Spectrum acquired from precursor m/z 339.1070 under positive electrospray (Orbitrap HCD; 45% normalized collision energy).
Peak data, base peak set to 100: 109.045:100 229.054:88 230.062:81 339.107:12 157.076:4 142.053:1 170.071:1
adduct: [M+H]+
formula: C18H15FN4S
smiles: Cn1c(SCc2ccc(F)cc2)nnc1-c1c[nH]c2ccccc12
